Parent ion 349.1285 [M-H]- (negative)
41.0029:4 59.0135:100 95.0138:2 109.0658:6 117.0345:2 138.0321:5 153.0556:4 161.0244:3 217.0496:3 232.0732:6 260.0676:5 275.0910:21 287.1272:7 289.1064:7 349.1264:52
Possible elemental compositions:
C13H22F4O6 (+1.5 ppm), C18H22O7 (-2.2 ppm), C17H25F3S2 (+2.3 ppm), C14H19ClN8O (-3.6 ppm); 38 CHNOPSFCl formulas within 5 ppm
Empirical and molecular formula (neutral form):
C18H22O7
Can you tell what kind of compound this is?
Benzopyrans / 1-benzopyrans
Substructures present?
carboxylic acid, alcohol, methoxy, benzene ring
Connectivity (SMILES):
COc1cc(OC)c2c(=O)cc(CC(O)CCCCC(=O)O)oc2c1
MS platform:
Orbitrap ID-X, MSn scans merged into one pseudo-MS2
CE:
stepped or merged NCE 20/30/40/60
